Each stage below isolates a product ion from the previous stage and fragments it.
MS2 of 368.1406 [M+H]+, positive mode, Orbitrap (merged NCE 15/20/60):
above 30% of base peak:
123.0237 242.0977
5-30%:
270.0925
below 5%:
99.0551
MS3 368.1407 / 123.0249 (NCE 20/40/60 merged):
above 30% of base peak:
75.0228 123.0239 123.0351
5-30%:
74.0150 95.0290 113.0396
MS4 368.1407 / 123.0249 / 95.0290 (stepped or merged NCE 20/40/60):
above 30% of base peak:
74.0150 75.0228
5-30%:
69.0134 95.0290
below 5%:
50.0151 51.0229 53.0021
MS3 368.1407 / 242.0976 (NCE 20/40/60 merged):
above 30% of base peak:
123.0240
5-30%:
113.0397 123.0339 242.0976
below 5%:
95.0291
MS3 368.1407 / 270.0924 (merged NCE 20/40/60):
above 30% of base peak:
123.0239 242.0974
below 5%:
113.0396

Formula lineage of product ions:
C20H19FN3O3+, minus C13H15N3O2 gives C7H4FO+, minus CO gives C6H4F+
C20H19FN3O3+, minus C5H6N2O2 gives C15H13FNO+
C20H19FN3O3+, minus C4H6N2O gives C16H13FNO2+
1. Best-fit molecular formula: C20H18FN3O3
2. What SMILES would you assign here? Cc1cc(NC(=O)C(Cc2ccccc2)NC(=O)c2ccccc2F)no1
